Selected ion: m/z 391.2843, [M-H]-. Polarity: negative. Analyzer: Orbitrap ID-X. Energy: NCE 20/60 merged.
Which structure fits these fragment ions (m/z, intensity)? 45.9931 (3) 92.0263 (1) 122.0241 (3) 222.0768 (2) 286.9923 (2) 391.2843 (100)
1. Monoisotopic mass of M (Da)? 392.2927
2. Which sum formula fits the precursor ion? C24H39O4-
3. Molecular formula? C24H40O4
4. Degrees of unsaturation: 5
5. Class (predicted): Steroids and steroid derivatives / Bile acids, alcohols and derivatives
6. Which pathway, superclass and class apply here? Terpenoids; Steroids; Cholane steroids
7. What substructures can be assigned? carboxylic acid, alcohol, steroid-type tetracycle
8. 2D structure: CC(CCC(=O)O)C1CCC2C3C(O)CC4CC(O)CCC4(C)C3CCC12C
9. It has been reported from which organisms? Homo sapiens
